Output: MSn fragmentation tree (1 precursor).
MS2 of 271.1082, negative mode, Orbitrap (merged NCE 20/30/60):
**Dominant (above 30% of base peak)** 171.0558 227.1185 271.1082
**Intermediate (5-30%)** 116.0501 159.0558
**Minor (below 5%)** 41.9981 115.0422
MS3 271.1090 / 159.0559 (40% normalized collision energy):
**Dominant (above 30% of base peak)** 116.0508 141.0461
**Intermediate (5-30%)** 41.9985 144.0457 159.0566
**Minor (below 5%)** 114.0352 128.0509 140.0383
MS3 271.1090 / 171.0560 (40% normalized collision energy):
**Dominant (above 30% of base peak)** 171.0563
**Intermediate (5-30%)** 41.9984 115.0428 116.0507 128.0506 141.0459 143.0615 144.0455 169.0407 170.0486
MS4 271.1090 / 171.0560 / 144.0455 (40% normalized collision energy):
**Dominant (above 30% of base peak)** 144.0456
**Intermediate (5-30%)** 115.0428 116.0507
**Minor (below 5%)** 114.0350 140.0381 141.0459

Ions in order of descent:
C15H15N2O3-, minus C6H8O2 gives C9H7N2O-
C15H15N2O3-, minus C5H8O2 gives C10H7N2O-, minus CHN gives C9H6NO-
ADDUCT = [M-H]-
FORMULA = C15H16N2O3
SMILES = O=C(O)CC1CCCN1C(=O)c1ccc2cc[nH]c2c1
